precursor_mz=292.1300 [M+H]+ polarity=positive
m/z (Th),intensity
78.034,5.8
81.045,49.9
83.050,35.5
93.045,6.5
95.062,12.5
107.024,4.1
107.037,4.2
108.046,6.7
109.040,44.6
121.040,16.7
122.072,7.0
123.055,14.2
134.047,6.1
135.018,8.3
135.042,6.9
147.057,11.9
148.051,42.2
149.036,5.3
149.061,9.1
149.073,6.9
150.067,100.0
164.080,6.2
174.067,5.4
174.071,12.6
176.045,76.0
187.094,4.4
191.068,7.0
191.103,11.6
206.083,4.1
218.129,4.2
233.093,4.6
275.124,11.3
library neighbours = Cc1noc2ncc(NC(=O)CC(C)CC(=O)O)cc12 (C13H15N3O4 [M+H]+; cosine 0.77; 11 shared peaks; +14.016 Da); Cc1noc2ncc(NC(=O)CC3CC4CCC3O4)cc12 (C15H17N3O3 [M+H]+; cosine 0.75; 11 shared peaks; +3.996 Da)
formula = C14H17N3O4
precursor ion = C14H18N3O4+
smiles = Cc1noc2ncc(NC(=O)CC(C)(C)CC(=O)O)cc12
instrument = Bruker timsTOF Pro 2
collision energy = 40 eV
ccs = 237.2
